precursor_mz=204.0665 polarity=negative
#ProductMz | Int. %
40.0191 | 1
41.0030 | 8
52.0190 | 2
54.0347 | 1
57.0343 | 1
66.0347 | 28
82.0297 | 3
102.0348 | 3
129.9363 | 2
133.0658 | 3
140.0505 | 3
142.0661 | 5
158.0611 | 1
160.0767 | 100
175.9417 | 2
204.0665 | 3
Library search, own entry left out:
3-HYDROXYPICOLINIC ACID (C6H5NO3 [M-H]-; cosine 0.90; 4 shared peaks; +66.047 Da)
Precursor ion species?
[M-H]-
Which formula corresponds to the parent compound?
C11H11NO3
Which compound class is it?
Benzenoids > Benzene and substituted derivatives
Substructure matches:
carboxylic acid; benzene ring
Structure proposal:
O=C(O)CC1CC(c2ccccc2)=NO1
Assigned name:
Zenuzolac
Instrument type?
Orbitrap ID-X, MSn scans merged into one pseudo-MS2
Energy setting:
merged NCE 15/20/40/60
